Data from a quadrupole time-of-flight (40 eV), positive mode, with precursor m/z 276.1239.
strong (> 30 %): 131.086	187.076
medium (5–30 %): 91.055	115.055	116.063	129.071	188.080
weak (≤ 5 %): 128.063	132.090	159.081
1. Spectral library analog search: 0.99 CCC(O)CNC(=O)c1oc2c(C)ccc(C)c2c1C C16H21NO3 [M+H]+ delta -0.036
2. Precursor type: [M+H]+
3. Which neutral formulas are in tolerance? C15H17NO4 (+3.1 ppm), C15H18ClN3 (-8.4 ppm), C8H14FN7O3 (+8.8 ppm); 19 CHNOPSFCl formulas within 10 ppm
4. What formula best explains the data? C15H17NO4
5. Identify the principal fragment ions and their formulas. 187.076 C12H11O2+; 131.086 C10H11+; 129.071 C10H9+; 116.063 C9H8+; 115.055 C9H7+
6. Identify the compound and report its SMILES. Cc1ccc(C)c2c(C)c(C(=O)NC(C)C(=O)O)oc12
